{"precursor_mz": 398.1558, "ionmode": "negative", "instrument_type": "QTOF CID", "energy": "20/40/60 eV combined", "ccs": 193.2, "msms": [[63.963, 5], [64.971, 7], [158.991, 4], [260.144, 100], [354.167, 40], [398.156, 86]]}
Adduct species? [M-H]-. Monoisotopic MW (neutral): 399.1628. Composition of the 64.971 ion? HO2S-. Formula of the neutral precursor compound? C18H26FN3O4S. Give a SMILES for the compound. CN1CCCCC1CN1CCN(S(=O)(=O)c2cc(F)cc(C(=O)O)c2)CC1.
